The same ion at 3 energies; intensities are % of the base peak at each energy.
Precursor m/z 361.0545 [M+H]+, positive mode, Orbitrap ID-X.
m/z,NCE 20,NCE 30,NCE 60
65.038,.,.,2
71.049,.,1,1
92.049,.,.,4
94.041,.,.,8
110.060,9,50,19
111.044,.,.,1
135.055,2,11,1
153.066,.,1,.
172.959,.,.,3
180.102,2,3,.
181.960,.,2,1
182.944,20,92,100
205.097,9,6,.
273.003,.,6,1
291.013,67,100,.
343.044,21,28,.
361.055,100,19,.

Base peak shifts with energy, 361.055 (C17H18BrN2O2+) first, then 182.944 (C7H4BrO+) at the top of the ramp.
1. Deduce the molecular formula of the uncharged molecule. C17H17BrN2O2
2. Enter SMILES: c1ccc(Br)c(C(=O)Nc2cccc(NC(=O)CCC)c2)c1
